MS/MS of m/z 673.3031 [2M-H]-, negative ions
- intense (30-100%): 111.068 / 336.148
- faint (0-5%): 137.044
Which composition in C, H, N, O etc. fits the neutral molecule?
C18H19N5O2
Fragmentation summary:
336.148 C18H18N5O2-, 111.068 C4H7N4-
Proposed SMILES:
CC(NC(=O)NCc1cccc(Oc2ccccc2)c1)c1nc[nH]n1
Compound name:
1-[(3-phenoxyphenyl)methyl]-3-[1-(1H-1,2,4-triazol-3-yl)ethyl]urea
Which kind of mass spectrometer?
Bruker timsTOF Pro 2
Which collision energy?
40 eV
CCS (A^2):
248.2
